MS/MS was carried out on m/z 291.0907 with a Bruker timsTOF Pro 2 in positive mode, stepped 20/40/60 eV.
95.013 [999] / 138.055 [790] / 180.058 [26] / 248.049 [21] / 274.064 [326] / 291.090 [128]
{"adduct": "[M+H]+", "formula": "C15H15ClN2O2", "neutral_losses": "H3N (ammonia) to 274.064", "smiles": "O=C(c1ccoc1)N1CCNC(c2cccc(Cl)c2)C1"}
